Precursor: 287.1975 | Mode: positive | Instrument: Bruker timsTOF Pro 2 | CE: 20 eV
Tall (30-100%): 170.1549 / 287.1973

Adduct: [M+H]+
Candidate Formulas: C15H22N6 (-1.3 ppm), C14H26N2O4 (+3.4 ppm), C15H27FN2S (+8.1 ppm); 8 CHNOPSFCl formulas within 10 ppm
Formula: C14H26N2O4
Precursor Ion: C14H27N2O4+
Fragments: 170.1549 C10H20NO+
Smiles: CC1CN(C(C(=O)NC(C)C(=O)O)C(C)C)CC(C)O1
Name: (2S)-2-[2-(2,6-dimethylmorpholin-4-yl)-3-methylbutanamido]propanoic acid
